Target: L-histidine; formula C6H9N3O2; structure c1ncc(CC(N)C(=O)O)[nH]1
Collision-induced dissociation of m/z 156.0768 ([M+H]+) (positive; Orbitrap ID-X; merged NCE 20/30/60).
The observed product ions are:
m/e,rel. int.,assignment
54.034,2,C3H4N+
56.049,21,C3H6N+
68.049,3,
81.044,9,C4H5N2+
82.052,15,C4H6N2+
83.060,32,C4H7N2+
93.044,18,C5H5N2+
95.060,8,C5H7N2+
110.071,100,C5H8N3+
156.077,17,C6H10N3O2+
